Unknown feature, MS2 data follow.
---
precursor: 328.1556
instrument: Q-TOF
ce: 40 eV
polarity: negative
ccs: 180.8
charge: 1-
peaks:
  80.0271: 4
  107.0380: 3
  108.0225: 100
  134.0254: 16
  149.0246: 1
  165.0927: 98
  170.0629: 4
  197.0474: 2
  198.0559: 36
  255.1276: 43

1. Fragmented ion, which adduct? [M-H]-
2. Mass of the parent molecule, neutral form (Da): 329.1627
3. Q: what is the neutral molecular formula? C19H23NO4
4. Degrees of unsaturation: 9
5. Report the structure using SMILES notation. COc1ccc(NC(=O)COc2cccc(OCC(C)C)c2)cc1
